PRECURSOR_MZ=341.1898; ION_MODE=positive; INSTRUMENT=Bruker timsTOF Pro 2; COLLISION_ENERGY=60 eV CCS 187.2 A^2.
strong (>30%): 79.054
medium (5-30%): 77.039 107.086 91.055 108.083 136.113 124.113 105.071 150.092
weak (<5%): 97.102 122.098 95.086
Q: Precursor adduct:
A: [M+H]+
Q: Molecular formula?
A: C17H28N2O3S
Q: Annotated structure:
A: CC1CCC(NS(=O)(=O)CC(=O)NC2C3C4CCC(C4)C23)CC1
Q: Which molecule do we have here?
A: 2-[(4-methylcyclohexyl)sulfamoyl]-N-{tricyclo[3.2.1.0,2,4]octan-3-yl}acetamide
